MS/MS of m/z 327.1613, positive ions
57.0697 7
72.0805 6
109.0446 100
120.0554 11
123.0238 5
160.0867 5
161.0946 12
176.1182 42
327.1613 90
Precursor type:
[M+H]+
Candidate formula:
C18H19FN4O
Label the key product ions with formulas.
176.1182 C10H14N3+; 161.0946 C9H11N3+; 109.0446 C7H6F+
Which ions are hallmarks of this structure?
109.0446 = fluorobenzyl, 57.0697 = butyl cation
Canonical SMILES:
CC(C)(C)c1cn2nc(C(=O)NCc3ccccc3F)ccc2n1
Which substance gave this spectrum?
2-tert-butyl-N-[(2-fluorophenyl)methyl]imidazo[1,2-b]pyridazine-6-carboxamide
MS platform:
Orbitrap ID-X
Collision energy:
merged NCE 20/45/60
